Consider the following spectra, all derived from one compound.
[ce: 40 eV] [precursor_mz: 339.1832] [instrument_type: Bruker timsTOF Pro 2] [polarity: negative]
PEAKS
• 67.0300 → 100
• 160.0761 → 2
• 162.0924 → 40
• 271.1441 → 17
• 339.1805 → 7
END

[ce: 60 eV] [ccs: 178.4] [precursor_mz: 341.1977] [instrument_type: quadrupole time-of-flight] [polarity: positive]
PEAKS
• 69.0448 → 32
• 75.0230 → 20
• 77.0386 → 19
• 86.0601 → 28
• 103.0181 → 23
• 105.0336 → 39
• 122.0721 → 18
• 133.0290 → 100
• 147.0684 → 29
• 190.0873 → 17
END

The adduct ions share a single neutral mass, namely 340.1905 from 339.1832 as [M-H]-, 340.1904 from 341.1977 as [M+H]+.
1. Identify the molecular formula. C19H24N4O2
2. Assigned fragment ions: from the [M-H]- precursor, 271.1441 C16H19N2O2-, 162.0924 C10H12NO-, 67.0300 C3H3N2-
3. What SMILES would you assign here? CCN(C)C(=O)c1cccc(C(=O)NC2CCCC2n2ccnc2)c1
